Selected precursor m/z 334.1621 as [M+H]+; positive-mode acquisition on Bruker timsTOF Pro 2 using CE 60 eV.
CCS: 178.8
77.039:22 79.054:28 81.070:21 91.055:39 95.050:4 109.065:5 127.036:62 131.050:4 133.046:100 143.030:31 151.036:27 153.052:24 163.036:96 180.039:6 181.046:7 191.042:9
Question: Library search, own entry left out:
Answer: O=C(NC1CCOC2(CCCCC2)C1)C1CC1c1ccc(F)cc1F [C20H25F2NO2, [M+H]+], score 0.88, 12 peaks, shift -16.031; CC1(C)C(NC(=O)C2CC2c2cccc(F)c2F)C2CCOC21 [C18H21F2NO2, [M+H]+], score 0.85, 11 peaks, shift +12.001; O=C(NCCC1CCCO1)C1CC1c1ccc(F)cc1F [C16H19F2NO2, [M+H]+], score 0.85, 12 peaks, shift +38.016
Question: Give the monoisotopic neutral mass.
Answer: 333.1540
Question: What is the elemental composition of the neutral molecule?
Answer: C19H21F2NO2
Question: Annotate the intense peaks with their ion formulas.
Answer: 163.036 C10H5F2+; 127.036 C7H5F2+; 91.055 C7H7+
Question: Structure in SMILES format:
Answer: O=C(NC1C2CCOC2C12CCC2)C1CC1c1cccc(F)c1F
